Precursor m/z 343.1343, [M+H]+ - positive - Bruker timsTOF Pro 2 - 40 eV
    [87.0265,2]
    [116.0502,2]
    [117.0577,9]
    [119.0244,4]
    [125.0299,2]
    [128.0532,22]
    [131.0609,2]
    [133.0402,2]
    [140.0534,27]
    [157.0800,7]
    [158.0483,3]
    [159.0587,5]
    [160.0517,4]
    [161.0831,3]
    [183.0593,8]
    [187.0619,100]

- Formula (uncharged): C16H18N6OS
- What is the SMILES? CCc1cnc(CCNC(=O)Nc2ccc(-n3cccn3)nc2)s1
